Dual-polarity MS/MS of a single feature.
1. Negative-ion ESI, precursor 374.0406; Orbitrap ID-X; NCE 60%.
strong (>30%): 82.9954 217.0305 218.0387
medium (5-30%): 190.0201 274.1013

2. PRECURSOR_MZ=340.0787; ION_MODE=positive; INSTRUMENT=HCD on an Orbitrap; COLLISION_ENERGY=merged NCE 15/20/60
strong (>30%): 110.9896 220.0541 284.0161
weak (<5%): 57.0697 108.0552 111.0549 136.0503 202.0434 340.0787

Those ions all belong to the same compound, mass 339.0712 from 374.0406 as [M+Cl]-; 339.0714 from 340.0787 as [M+H]+.
formula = C14H17N3O3S2
fragments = from the [M+H]+ precursor, 284.0161 C10H10N3O3S2+, 220.0541 C10H10N3OS+, 110.9896 C5H3OS+, 57.0697 C4H9+
smiles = CC(C)(C)n1nc2c(c1NC(=O)c1cccs1)CS(=O)(=O)C2
